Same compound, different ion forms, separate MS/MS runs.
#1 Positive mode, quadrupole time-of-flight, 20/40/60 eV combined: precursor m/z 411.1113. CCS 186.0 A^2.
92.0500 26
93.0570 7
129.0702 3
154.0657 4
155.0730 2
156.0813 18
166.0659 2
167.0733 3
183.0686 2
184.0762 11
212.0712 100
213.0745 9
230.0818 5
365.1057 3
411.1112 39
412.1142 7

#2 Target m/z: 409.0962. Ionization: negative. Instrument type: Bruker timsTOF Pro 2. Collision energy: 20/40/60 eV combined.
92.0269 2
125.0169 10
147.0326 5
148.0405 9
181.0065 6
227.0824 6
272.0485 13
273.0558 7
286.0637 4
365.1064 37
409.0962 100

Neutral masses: 410.1040 from 411.1113 as [M+H]+; 410.1035 from 409.0962 as [M-H]-.
{"formula": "C22H19ClN2O4", "fragments": "from the [M-H]- precursor, 365.1064 C21H18ClN2O2-; 272.0485 C15H11ClNO2-; 227.0824 C13H11N2O2-; 148.0405 C8H6NO2-; 125.0169 C7H6Cl-", "smiles": "O=C(NC(Cc1cccc(Cl)c1)C(=O)O)c1cccc(OCc2cccnc2)c1", "name": "3-(3-chlorophenyl)-2-({3-[(pyridin-3-yl)methoxy]phenyl}formamido)propanoic acid"}
